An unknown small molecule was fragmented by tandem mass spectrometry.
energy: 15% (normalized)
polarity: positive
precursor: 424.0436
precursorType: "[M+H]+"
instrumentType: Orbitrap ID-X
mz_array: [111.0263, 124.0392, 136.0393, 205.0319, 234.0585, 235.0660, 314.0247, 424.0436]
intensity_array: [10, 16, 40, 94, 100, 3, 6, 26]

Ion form [M+H]+; neutral M computed as 424.0436 - 1.0073 = 423.0363.
134 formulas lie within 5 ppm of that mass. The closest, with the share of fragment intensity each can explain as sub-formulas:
C11H14ClN7O7S -0.2 ppm, 100%
C18H18NO5PS2 -0.2 ppm, 100%
C15H8F3N7O3S +0.4 ppm, 100%
C19H18ClNO4S2 -0.6 ppm, 100%
The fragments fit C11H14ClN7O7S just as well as C19H18ClNO4S2, but the true formula is C19H18ClNO4S2 (-0.6 ppm, RDBE 11).
Given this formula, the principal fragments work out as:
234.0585 C12H12NO2S+, loss of C7H7ClO2S
205.0319 C11H9O2S+, loss of C8H10ClNO2S
136.0393 C7H6NO2+, loss of C12H13ClO2S2
124.0392 C6H6NO2+, loss of C13H13ClO2S2
111.0263 C6H7S+, loss of C13H12ClNO4S
Fragmentation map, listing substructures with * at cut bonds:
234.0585 *Cc1ccc(C(=O)NCCc2cccs2)o1
111.0263 *CCc1cccs1
The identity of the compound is c1cc(CS(=O)(=O)Cc2ccccc2Cl)oc1C(=O)NCCc1cccs1, formula C19H18ClNO4S2.
